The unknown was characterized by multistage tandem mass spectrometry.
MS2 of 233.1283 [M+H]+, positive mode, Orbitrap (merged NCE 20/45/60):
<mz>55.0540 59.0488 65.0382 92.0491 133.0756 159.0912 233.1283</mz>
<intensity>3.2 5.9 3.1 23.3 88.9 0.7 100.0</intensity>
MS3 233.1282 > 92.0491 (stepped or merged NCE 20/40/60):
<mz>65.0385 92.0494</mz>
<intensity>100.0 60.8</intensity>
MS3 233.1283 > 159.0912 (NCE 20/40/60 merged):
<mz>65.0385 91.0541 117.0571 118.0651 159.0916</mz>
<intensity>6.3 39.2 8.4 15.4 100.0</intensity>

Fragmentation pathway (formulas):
C13H17N2O2+ -(C3H6O2)-> C10H11N2+
Molecular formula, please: C13H16N2O2. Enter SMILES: Cc1nc2ccccc2n1C(C(=O)O)C(C)C.
